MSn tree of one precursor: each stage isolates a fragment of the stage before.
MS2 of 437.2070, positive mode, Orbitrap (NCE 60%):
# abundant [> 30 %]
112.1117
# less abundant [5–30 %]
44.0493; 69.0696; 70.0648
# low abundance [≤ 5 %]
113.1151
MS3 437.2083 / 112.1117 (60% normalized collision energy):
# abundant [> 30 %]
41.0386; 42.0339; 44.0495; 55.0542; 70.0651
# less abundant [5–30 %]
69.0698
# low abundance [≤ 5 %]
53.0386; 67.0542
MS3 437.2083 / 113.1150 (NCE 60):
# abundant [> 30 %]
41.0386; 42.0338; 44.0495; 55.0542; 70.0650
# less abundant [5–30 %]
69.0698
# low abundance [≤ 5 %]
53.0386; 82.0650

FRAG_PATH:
C25H29N2O5+, minus C18H15NO5 gives C7H14N+
PRECURSOR_TYPE: [M+H]+. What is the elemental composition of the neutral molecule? C25H28N2O5. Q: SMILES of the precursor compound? COc1ccc(-c2c(NC(=O)CN3CCC(C)CC3)oc3ccccc3c2=O)cc1OC.
